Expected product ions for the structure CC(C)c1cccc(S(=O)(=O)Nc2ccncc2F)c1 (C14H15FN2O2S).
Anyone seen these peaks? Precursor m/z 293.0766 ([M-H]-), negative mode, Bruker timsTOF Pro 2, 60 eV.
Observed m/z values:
65.013 : 4; 89.013 : 10 (C5HN2-); 90.021 : 4 (C5H2N2-); 91.029 : 8 (C5H3N2-); 109.020 : 3 (C5H2FN2-); 110.028 : 69; 111.036 : 100 (C5H4FN2-); 119.049 : 17; 120.057 : 4; 166.066 : 3; 191.061 : 3; 193.077 : 44; 211.068 : 4; 213.083 : 31; 277.045 : 32 (C13H10FN2O2S-)
